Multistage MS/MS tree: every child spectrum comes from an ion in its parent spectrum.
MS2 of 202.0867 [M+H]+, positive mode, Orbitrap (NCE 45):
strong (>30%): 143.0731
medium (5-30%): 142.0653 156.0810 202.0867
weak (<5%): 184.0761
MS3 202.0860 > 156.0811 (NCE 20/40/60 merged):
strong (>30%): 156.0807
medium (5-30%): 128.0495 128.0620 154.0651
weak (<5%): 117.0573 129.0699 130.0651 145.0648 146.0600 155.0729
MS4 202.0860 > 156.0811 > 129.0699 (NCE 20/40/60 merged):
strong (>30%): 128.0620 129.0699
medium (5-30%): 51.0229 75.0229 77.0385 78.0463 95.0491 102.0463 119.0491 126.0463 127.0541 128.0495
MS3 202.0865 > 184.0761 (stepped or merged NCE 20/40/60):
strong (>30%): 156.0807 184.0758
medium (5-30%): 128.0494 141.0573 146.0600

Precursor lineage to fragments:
C12H12NO2+ -(CH2O2)-> C11H10N+ -(CHN)-> C10H9+
C12H12NO2+ -(H2O)-> C12H10NO+
FORMULA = C12H11NO2
SMILES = C(Cc1ccc2cccnc2c1)C(=O)O
NAME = 3-(quinolin-7-yl)propanoic acid
